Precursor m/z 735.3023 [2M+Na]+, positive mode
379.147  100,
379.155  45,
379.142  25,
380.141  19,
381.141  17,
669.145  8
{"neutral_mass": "356.1570", "formula": "C17H25FN2O3S", "instrument": "Bruker timsTOF Pro 2", "collision_energy": "40 eV", "ccs": "250.2"}
